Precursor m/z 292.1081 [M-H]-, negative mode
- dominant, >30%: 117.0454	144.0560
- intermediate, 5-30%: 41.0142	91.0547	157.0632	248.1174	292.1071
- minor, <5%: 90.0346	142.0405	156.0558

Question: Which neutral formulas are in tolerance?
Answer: C10H20FN5S2 (+3.3 ppm), C17H15N3O2 (-3.6 ppm), C15H14F3N3 (+4.8 ppm); 14 CHNOPSFCl formulas within 5 ppm
Question: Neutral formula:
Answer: C17H15N3O2
Question: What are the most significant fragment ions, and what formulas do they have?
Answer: 248.1174 C16H14N3-, 157.0632 C9H7N3-, 144.0560 C8H6N3-, 91.0547 C7H7-
Question: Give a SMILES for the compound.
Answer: O=C(O)C(Cc1ccccc1)Nc1ncnc2ccccc12
Question: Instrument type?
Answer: Orbitrap ID-X, MSn scans merged into one pseudo-MS2
Question: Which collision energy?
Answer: merged NCE 20/30/40/60
